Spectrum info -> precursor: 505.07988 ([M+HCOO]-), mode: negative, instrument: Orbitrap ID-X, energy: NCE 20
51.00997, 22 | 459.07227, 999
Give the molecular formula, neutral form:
C21H15F3N4O3S
Neutral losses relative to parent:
CH2O2 (formic acid from the adduct) to 459.07227
Ontology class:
Benzene and substituted derivatives / Trifluoromethylbenzenes
Which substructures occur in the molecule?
amide, sulfone, benzene ring, pyridine, pyrazole, trifluoromethyl
Canonical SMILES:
O=C(NCc1ccc(S(=O)(=O)c2cccc(C(F)(F)F)c2)cc1)c1cnc2[nH]ncc2c1
